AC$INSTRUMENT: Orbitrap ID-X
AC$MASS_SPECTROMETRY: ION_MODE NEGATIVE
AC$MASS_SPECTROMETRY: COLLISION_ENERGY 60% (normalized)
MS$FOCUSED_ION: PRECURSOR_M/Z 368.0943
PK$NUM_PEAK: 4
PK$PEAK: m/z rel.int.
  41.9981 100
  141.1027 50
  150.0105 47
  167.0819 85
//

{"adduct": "[M+Cl]-", "neutral_mass": "333.1244", "candidate_formulas": "C12H23ClF3N3S (-1.3 ppm), C17H20ClN3O2 (+1.5 ppm), C9H18F3N5O5 (-3.3 ppm), C9H24ClN5O4S (+3.4 ppm); 27 CHNOPSFCl formulas within 5 ppm", "formula": "C17H20ClN3O2", "groups": "amide; benzene ring; indole; aryl chloride", "smiles": "NC(=O)C1(NC(=O)Cn2ccc3ccc(Cl)cc32)CCCCC1"}
